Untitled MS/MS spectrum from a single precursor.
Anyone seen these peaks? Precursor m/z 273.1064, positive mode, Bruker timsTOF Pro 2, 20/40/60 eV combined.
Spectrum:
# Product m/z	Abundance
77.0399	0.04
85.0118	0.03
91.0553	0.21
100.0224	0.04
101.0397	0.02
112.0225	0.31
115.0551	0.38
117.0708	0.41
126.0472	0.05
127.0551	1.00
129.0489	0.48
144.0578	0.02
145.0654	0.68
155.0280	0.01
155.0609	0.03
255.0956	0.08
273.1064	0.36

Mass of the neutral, [M+H]+ basis: 273.1064 - 1.0073 = 272.0991 Da
Of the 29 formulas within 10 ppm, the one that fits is C15H16N2OS (+2.9 ppm, RDBE 9).
Annotated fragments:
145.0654 C10H9O+, loss of C5H8N2S
129.0489 C5H9N2S+, loss of C10H8O
127.0551 C10H7+, loss of C5H10N2OS
117.0708 C9H9+, loss of C6H8N2OS
115.0551 C9H7+, loss of C6H10N2OS
112.0225 C5H6NS+, loss of C10H11NO
91.0553 C7H7+, loss of C8H10N2OS; benzyl/tropylium
Fragment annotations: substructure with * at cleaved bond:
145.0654 *C(=O)C1CC1c1ccccc1
129.0489 *NCCc1cscn1
117.0708 *C1CC1c1ccccc1
115.0551 *C1CC1c1ccccc1
Matched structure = 2-phenyl-N-[2-(1,3-thiazol-4-yl)ethyl]cyclopropane-1-carboxamide, C15H16N2OS, O=C(NCCc1cscn1)C1CC1c1ccccc1
